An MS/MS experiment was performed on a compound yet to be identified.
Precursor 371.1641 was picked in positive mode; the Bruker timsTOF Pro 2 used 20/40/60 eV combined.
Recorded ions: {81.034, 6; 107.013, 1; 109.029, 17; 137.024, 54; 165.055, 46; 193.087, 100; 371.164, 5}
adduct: [M+H]+
neutral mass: 370.1562
precursor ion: C17H27N2O5S+
fragments: 193.087 C11H13O3+, 165.055 C9H9O3+, 81.034 C5H5O+
formula: C17H26N2O5S
rdbe: 6
groups: amide; sulfonamide; benzene ring; piperidine
smiles: CCOc1ccc(OCC)c(C(=O)N2CCC(NS(C)(=O)=O)CC2)c1
